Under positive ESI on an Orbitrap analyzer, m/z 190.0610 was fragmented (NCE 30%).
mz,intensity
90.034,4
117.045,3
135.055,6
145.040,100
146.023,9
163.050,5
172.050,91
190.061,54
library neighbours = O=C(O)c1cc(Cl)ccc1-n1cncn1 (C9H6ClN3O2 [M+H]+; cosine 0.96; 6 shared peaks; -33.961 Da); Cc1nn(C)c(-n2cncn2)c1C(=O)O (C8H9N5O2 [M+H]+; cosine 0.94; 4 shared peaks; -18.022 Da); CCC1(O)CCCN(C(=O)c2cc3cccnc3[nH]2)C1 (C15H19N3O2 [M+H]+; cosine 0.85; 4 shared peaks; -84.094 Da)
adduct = [M+H]+
formula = C9H7N3O2
precursor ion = C9H8N3O2+
fragments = 172.050 C9H6N3O+
smiles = O=C(O)c1ccccc1-n1cncn1
name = 2-(1H-1,2,4-triazol-1-yl)benzoic acid
